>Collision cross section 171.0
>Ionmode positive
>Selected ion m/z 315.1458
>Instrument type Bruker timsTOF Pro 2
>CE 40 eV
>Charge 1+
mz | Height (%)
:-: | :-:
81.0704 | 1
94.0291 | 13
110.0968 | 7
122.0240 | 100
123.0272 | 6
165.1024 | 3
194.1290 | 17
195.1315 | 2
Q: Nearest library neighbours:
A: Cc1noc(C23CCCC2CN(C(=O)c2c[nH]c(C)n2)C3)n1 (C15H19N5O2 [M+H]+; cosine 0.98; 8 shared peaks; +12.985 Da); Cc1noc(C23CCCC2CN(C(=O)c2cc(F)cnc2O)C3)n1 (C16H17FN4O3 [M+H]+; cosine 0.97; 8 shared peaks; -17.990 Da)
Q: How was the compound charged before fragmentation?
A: [M+H]+
Q: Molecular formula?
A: C16H18N4O3
Q: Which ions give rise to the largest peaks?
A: 194.1290 C10H16N3O+, 122.0240 C6H4NO2+, 110.0968 C7H12N+, 94.0291 C5H4NO+
Q: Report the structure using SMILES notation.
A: Cc1noc(C23CCCC2CN(C(=O)c2ccc(O)nc2)C3)n1
